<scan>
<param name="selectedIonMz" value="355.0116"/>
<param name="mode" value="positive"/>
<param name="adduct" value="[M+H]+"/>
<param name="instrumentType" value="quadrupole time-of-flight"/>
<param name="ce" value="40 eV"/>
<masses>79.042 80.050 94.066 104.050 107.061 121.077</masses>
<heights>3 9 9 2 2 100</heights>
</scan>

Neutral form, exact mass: 354.0038. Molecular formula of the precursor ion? C14H16BrN2O2S+. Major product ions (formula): 121.077 C7H9N2+; 94.066 C6H8N+; 80.050 C5H6N+. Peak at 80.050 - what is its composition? C5H6N+. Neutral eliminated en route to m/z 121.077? C7H7BrO2S. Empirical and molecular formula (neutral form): C14H15BrN2O2S. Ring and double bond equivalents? 8. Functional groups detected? sulfonamide; benzene ring; pyridine; aryl bromide. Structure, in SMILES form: Cc1cc(Br)cc(S(=O)(=O)NC(C)c2ccncc2)c1. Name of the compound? 3-bromo-5-methyl-N-[1-(pyridin-4-yl)ethyl]benzene-1-sulfonamide.
